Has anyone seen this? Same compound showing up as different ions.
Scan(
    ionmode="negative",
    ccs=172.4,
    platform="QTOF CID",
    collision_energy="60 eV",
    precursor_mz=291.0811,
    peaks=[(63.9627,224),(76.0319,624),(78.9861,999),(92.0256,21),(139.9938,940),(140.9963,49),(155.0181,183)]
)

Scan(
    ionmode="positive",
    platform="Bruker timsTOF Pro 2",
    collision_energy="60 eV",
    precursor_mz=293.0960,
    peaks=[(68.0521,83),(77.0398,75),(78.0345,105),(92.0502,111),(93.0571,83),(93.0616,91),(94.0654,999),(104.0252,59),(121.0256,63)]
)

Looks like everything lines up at 292.0884 from 291.0811 as [M-H]-, 292.0887 from 293.0960 as [M+H]+ neutral.
1. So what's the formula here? C14H16N2O3S
2. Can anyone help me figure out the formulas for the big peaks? from the [M+H]+ precursor, 94.0654 C6H8N+; 93.0571 C6H7N+; 92.0502 C6H6N+; 78.0345 C5H4N+; 77.0398 C6H5+
3. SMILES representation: Cn1cccc1CNC(=O)c1ccc(S(C)(=O)=O)cc1
4. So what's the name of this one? 4-methanesulfonyl-N-[(1-methyl-1H-pyrrol-2-yl)methyl]benzamide
